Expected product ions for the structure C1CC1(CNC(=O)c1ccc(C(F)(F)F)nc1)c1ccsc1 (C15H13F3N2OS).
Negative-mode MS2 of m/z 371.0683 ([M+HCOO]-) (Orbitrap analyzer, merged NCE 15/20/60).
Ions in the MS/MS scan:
MZ | abundance
325.063 | 1.000
146.022 | 0.963
44.998 | 0.070
190.012 | 0.046
68.996 | 0.046
178.033 | 0.042
76.019 | 0.025
